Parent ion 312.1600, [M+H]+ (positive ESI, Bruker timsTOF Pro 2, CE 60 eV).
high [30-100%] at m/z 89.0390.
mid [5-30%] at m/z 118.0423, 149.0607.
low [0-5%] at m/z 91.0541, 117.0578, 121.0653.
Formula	C19H21NO3
Smiles	c1cccc(C2COCCN2C(=O)c2ccc(COC)cc2)c1
